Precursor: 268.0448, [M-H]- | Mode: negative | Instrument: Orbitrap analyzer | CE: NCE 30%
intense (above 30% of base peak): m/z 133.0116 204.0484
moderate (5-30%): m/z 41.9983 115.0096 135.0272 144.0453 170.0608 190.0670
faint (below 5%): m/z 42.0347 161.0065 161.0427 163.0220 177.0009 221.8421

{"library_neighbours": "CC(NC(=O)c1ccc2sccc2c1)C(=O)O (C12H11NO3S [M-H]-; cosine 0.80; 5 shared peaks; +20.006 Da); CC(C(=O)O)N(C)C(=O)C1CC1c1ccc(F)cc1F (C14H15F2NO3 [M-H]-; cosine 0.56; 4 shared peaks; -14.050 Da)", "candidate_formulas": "C10H14F3NS2 (+0.4 ppm), C12H12FNO3S (-0.4 ppm), C8H11N7S2 (+1.3 ppm); 14 CHNOPSFCl formulas within 5 ppm", "formula": "C12H12FNO3S", "fragments": "204.0484 C11H10NOS-; 190.0670 C11H9FNO-; 133.0116 C8H5S-", "diagnostic_ions": "41.9983 = cyanate", "smiles": "O=C(O)C1CSC(Cc2ccccc2F)C(=O)N1"}
